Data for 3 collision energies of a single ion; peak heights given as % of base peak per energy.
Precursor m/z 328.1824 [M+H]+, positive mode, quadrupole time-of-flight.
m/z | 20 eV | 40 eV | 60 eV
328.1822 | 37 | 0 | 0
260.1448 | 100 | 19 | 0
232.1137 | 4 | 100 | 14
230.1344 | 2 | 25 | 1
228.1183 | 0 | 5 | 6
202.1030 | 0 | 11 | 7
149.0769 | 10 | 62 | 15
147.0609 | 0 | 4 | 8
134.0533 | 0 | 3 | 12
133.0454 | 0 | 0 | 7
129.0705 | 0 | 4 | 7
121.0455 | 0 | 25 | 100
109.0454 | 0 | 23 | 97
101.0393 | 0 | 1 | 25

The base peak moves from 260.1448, C16H19FNO+, at the lowest energy to 121.0455, C8H6F+, at the highest.
1. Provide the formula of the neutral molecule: C19H22FN3O
2. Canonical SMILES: O=C(N1CCCC1Cn1cccn1)C1(c2cccc(F)c2)CCC1
